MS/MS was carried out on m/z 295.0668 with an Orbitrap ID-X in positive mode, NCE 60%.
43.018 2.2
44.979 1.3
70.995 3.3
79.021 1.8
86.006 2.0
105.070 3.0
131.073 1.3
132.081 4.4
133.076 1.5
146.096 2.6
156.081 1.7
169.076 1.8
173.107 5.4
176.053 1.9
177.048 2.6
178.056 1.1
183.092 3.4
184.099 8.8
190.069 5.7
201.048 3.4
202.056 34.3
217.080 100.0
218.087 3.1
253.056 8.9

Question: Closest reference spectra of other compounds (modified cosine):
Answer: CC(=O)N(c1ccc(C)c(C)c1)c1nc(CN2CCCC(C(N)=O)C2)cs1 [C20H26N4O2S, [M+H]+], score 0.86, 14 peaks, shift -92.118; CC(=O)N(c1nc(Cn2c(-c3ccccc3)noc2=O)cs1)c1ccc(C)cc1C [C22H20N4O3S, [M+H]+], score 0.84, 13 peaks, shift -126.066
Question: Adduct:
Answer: [M+H]+
Question: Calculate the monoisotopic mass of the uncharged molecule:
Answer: 294.0594
Question: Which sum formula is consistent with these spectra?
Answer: C14H15ClN2OS
Question: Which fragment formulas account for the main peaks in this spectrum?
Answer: 253.056 C12H14ClN2S+, 217.080 C12H13N2S+, 202.056 C11H10N2S+
Question: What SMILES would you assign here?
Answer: CC(=O)N(c1ccc(C)c(C)c1)c1nc(CCl)cs1
Question: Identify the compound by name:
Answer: N-[4-(chloromethyl)-1,3-thiazol-2-yl]-N-(3,4-dimethylphenyl)acetamide
